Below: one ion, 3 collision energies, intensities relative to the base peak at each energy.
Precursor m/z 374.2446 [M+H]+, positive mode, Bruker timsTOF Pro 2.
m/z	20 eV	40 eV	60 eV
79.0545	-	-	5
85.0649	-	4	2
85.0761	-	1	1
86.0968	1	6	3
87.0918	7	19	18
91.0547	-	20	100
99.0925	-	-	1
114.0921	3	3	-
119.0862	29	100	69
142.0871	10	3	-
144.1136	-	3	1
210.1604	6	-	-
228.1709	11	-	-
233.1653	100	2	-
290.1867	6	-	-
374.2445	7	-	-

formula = C21H31N3O3
smiles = CCC(C)C(=O)NCC(=O)N1CCN(C(=O)C(C)(C)c2ccccc2)CC1
